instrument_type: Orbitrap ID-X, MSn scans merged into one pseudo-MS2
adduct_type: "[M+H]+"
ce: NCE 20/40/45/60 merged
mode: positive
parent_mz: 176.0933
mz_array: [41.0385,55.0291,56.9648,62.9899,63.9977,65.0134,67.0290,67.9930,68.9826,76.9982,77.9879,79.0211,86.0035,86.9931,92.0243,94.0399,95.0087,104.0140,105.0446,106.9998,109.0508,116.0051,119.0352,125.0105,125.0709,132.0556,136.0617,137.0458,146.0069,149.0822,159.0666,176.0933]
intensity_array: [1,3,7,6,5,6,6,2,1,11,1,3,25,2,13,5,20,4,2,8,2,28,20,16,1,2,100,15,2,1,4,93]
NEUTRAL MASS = 175.0858
NEUTRAL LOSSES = H3N (ammonia) to 159.0666
DIAGNOSTIC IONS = 136.0617 = protonated adenine
FORMULA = C8H9N5
CLASS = Organoheterocyclic compounds > Imidazopyrimidines > Purines and purine derivatives
SMILES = c1(N)ncnc2c1ncn2C=CC
NAME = (Z)-9-Propenyladenine
